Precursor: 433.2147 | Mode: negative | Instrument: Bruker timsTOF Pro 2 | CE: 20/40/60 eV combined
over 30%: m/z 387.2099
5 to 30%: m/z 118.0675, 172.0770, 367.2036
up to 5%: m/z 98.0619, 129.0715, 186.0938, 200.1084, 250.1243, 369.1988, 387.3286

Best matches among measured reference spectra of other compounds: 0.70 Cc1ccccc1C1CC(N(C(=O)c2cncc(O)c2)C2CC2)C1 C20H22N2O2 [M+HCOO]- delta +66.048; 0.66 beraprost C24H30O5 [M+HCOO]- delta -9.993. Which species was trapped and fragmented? [M+HCOO]-. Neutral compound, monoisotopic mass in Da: 388.2162. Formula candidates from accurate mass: C22H29FN2O3 (+0.7 ppm), C17H32N4O4S (+5.3 ppm), C14H30F2N4O6 (+8.1 ppm), C10H29FN10O3S (+9.3 ppm); 68 CHNOPSFCl formulas within 10 ppm. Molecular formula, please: C22H29FN2O3. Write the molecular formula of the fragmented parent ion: C23H30FN2O5-. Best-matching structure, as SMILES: CC(C)C(F)C(=O)NCC1(O)CCN(C(=O)c2ccc3c(c2)CCC=C3)CC1. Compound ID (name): N-{[1-(7,8-dihydronaphthalene-2-carbonyl)-4-hydroxypiperidin-4-yl]methyl}-2-fluoro-3-methylbutanamide.
